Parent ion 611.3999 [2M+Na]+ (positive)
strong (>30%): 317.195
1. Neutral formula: C15H26N4O2
2. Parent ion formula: C30H52N8NaO4+
3. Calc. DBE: 5
4. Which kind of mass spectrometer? Bruker timsTOF Pro 2
5. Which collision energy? 20 eV
6. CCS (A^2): 246.3
